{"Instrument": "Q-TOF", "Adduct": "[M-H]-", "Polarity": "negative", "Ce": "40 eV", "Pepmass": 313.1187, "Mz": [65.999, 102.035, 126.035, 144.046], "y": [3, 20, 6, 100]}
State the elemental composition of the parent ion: C17H17N2O4-
Write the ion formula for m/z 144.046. C9H6NO-
Anyone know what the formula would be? C17H18N2O4
Best-matching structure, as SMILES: c1ccc(-c2cc(C(=O)N3CCCC(CC(=O)O)C3)no2)cc1
